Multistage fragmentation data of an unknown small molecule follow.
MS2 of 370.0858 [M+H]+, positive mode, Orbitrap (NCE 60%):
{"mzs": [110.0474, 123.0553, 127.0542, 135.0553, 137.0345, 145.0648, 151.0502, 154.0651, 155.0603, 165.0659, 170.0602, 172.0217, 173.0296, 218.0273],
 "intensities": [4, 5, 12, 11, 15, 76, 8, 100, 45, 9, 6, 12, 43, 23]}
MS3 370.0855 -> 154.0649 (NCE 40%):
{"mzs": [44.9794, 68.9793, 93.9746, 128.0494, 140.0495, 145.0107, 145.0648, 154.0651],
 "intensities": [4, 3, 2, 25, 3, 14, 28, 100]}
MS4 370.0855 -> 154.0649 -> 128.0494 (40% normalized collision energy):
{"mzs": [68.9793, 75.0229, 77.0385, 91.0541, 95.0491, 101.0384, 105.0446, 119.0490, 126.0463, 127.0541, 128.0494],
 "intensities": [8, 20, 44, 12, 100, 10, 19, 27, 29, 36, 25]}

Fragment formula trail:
C18H16N3O4S+ -(C7H8N2O4S)-> C11H8N+ -(C2H2)-> C9H6N+
Which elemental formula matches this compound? C18H15N3O4S
SMILES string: COc1ncccc1NC(=O)CN1c2cccc3cccc(c23)S1(=O)=O
